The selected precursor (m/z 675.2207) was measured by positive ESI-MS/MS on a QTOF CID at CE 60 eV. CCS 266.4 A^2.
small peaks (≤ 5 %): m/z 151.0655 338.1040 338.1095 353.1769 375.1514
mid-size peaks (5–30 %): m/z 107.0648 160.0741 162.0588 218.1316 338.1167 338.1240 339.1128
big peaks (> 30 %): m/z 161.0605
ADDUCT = [2M+H]+
FORMULA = C18H15N3O4
SMILES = C=CCOc1ccc(C(=O)Nc2ccc(-c3noc(=O)[nH]3)cc2)cc1
